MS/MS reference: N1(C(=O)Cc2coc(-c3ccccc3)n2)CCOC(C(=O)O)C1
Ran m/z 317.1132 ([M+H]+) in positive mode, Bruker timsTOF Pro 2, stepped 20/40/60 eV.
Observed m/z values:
| m/z | rel. int. | ion |
|---|---|---|
| 77.0394 | 8 | C6H5+ |
| 86.0609 | 13 | C4H8NO+ |
| 103.0551 | 46 |  |
| 105.0347 | 9 |  |
| 130.0659 | 13 | C9H8N+ |
| 132.0660 | 9 | C5H10NO3+ |
| 158.0611 | 15 | C10H8NO+ |
| 186.0560 | 13 | C11H8NO2+ |
| 204.0662 | 7 |  |
| 214.0711 | 2 |  |
| 271.1088 | 7 | C15H15N2O3+ |
| 317.1136 | 100 | C16H17N2O5+ |
